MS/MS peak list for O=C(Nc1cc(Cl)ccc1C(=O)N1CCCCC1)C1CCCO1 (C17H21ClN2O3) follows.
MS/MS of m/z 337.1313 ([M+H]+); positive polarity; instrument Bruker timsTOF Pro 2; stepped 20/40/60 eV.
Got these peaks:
71.050 0.33 C4H7O+; 86.097 1.00 C5H12N+; 126.011 0.03 C6H5ClN+; 154.006 0.09 C7H5ClNO+; 166.005 0.03 C8H5ClNO+; 182.000 0.05 C8H5ClNO2+; 206.037 0.05 C11H9ClNO+; 234.032 0.03 C12H9ClNO2+; 252.043 0.87 C12H11ClNO3+
CCS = 178.1
